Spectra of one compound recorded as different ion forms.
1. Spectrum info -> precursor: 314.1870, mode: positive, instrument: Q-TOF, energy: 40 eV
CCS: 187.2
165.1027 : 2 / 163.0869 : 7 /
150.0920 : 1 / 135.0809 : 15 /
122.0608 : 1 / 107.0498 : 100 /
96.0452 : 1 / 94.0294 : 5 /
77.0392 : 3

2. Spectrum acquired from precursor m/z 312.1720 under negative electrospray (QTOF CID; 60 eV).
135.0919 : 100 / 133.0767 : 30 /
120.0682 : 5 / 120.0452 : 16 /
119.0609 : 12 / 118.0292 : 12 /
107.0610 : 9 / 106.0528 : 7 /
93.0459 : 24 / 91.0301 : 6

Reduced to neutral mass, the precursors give 313.1797 from 314.1870 as [M+H]+; 313.1793 from 312.1720 as [M-H]-.
Give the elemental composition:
C18H23N3O2
Major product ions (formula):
from the [M+H]+ precursor, 163.0869 C9H11N2O+; 135.0809 C9H11O+; 107.0498 C7H7O+; 77.0392 C6H5+
Any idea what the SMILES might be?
CCOc1ccc(CNC(=O)c2cnc(C(C)C)nc2C)cc1
